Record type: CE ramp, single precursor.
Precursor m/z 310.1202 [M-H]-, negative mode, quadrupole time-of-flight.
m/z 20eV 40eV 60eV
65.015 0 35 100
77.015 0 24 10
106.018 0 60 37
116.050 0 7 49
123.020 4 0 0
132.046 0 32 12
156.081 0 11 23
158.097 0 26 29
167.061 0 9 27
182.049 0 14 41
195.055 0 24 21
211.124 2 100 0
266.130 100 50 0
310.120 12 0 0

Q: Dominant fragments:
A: 266.130 C16H16N3O-; 195.055 C12H7N2O-; 182.049 C11H6N2O-; 158.097 C11H12N-; 156.081 C11H10N-; 132.046 C8H6NO-; 116.050 C8H6N-; 106.018 C5H2N2O-
Q: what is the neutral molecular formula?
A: C17H17N3O3
Q: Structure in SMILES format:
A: O=C(O)c1cnc(C(=O)N2CCCCCc3ccccc32)cn1
